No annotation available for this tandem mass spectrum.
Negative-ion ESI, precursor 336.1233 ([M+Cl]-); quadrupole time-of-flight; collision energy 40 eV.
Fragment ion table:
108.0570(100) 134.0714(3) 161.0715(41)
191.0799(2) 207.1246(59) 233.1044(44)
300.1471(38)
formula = C15H19N5O2
smiles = Cc1nccc(NC2COCCC2NC(=O)c2ccc[nH]2)n1
